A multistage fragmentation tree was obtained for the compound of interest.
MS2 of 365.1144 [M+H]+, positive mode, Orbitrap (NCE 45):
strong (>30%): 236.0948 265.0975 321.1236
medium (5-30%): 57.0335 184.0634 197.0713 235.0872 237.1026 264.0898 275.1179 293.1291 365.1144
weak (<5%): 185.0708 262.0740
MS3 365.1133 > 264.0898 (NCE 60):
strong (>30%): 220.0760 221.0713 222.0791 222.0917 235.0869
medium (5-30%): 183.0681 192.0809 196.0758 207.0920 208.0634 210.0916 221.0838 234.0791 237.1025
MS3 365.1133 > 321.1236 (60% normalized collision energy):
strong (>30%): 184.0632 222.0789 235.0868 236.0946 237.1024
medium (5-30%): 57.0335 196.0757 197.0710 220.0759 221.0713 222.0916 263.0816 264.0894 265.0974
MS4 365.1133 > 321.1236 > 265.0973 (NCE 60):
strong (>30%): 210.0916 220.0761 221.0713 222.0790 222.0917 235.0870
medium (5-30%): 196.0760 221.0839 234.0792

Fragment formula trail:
C20H17N2O5+ -(C4H5O3)-> C16H12N2O2+
C20H17N2O5+ -(CO2)-> C19H17N2O3+ -(C3H4O)-> C16H13N2O2+
{"formula": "C20H16N2O5", "smiles": "CCC1(O)C(=O)OCc2c1cc1n(c2=O)Cc2cc3cc(O)ccc3nc2-1", "name": "10-Hydroxycamptothecin"}
